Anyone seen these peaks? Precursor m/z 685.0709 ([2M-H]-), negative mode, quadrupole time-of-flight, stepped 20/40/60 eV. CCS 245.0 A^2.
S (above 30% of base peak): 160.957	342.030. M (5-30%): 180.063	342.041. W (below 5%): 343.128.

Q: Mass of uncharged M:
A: 343.0378
Q: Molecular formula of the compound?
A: C15H15Cl2NO4
Q: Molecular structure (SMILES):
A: O=C(O)C1(C(=O)N2CCC(Oc3ccc(Cl)c(Cl)c3)C2)CC1
